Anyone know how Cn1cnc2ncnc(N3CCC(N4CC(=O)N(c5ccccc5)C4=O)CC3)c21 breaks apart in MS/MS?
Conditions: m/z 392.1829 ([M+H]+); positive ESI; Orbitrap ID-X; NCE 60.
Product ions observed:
392.183 | 4 <C20H22N7O2+>; 216.125 | 13 <C11H14N5+>; 215.082 | 7 <C12H11N2O2+>; 188.093 | 15 <C9H10N5+>; 162.077 | 100 <C7H8N5+>; 150.077 | 3 <C6H8N5+>
135.066 | 4 <C6H7N4+>; 68.049 | 14 <C4H6N+>
